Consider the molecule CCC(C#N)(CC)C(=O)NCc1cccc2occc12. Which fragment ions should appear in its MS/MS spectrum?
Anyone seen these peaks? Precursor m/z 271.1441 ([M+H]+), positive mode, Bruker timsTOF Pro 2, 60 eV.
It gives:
131.050 100 C9H7O+
77.040 37 C6H5+
103.055 19 C8H7+
102.047 6 C8H6+
